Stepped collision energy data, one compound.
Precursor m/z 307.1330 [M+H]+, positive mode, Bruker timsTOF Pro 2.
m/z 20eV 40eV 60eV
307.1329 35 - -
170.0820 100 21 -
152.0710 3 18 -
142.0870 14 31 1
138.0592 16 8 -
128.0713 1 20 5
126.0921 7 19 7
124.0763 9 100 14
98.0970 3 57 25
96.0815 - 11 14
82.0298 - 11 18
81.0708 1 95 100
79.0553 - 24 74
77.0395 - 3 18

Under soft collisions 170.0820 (C8H12NO3+) leads; under hard collisions 81.0708 (C6H9+) leads.
FRAGMENTS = 170.0820 C8H12NO3+; 152.0710 C8H10NO2+; 142.0870 C7H12NO2+; 138.0592 C4H12NO2S+; 128.0713 C6H10NO2+; 126.0921 C7H12NO+; 124.0763 C7H10NO+; 98.0970 C6H12N+
FORMULA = C12H22N2O5S
SMILES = CC1CN(C(=O)NCC(C)S(C)(=O)=O)CCC1C(=O)O
